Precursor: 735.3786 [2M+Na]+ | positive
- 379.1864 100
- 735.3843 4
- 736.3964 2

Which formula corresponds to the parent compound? C18H24N6O2. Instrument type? Bruker timsTOF Pro 2. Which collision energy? 20 eV. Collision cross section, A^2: 258.3.
